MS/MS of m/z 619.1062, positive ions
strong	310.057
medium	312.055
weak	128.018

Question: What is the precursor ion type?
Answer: [2M+H]+
Question: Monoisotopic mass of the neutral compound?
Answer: 309.0493
Question: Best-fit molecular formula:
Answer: C14H15NO3S2
Question: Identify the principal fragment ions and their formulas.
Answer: 310.057 C14H16NO3S2+
Question: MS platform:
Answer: Bruker timsTOF Pro 2
Question: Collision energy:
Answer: 20 eV
Question: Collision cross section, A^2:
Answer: 221.7
